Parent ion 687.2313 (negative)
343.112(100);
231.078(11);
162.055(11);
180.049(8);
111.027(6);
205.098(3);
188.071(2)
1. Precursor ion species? [2M-H]-
2. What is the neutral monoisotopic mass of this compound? 344.1195
3. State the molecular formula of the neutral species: C18H20N2O3S
4. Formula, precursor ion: C36H39N4O6S2-
5. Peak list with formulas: 343.112 C18H19N2O3S-; 231.078 C12H11N2O3-; 180.049 C9H10NOS-; 162.055 C9H8NO2-; 111.027 C6H7S-
6. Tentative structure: CCc1ccc(C(=O)N2CCN(C(=O)c3cccc(O)c3)CC2)s1
7. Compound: 3-[4-(5-ethylthiophene-2-carbonyl)piperazine-1-carbonyl]phenol
8. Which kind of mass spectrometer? Bruker timsTOF Pro 2
9. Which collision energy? 60 eV
10. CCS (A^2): 252.7
